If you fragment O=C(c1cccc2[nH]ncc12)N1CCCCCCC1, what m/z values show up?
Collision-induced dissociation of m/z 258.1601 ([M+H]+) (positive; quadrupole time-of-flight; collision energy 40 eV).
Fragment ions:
90.0344: 10 / 117.0454: 55 [C7H5N2+] / 119.0613: 9 [C7H7N2+] / 145.0405: 100 [C8H5N2O+] / 258.1606: 3 [C15H20N3O+]
CCS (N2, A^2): 159.6
